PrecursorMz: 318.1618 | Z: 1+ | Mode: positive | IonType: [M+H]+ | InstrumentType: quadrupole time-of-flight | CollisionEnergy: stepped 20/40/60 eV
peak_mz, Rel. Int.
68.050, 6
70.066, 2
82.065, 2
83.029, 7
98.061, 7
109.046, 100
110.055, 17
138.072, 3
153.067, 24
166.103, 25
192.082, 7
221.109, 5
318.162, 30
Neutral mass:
317.1540
Which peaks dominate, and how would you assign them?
166.103 C10H13FN+; 153.067 C7H9N2O2+; 110.055 C7H7F+; 109.046 C7H6F+; 98.061 C5H8NO+
m/z 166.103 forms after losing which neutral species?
C7H8N2O2
Molecular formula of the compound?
C17H20FN3O2
Does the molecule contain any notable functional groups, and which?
urea, benzene ring, aryl fluoride
Proposed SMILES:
c1(F)cccc(CN(C(=O)NCc2c(C)noc2C)C2CC2)c1
